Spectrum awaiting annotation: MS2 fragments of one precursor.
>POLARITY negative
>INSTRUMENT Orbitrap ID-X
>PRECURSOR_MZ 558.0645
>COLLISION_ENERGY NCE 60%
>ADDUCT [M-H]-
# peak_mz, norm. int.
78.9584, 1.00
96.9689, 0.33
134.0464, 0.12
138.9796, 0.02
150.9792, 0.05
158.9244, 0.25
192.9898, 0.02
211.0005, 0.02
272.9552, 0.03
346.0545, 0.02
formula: C15H23N5O14P2
class: Purine nucleotides / Purine ribonucleotides
smiles: Nc1ncnc2c1ncn2C1OC(COP(=O)(O)OP(=O)(O)OCC(O)C(O)C(O)C=O)C(O)C1O
name: Adenosine 5'-diphosphoribose
